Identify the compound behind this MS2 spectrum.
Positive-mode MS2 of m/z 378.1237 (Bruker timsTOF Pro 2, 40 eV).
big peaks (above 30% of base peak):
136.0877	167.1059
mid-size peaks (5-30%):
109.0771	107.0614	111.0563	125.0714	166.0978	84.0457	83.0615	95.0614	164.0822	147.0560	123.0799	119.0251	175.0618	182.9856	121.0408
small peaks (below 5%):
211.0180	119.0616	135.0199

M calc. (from [M+H]+): 378.1237 - 1.0073 = 377.1164 Da
Formula: C16H19N5O4S, +1.7 ppm, RDBE 10 (one of 118 candidates at 10 ppm).
Can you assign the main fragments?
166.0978 C8H12N3O+, loss of C8H8N2O3S
136.0877 C7H10N3+, loss of C9H10N2O4S
125.0714 C6H9N2O+, loss of C10H11N3O3S
111.0563 C5H7N2O+, loss of C11H13N3O3S
109.0771 C6H9N2+, loss of C10H11N3O4S
107.0614 C6H7N2+, loss of C10H13N3O4S
95.0614 C5H7N2+, loss of C11H13N3O4S
84.0457 C4H6NO+, loss of C12H14N4O3S
83.0615 C4H7N2+, loss of C12H13N3O4S
Each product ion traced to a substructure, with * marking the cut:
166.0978 *N1CCOC(c2cnn(C)c2)C1
111.0563 *OC(*)c1cnn(C)c1
109.0771 *CC(*)c1cnn(C)c1
107.0614 *CC(*)c1cnn(C)c1
Output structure c1(CC)noc2ncc(S(=O)(=O)N3CCOC(c4cnn(C)c4)C3)cc12, formula C16H19N5O4S.
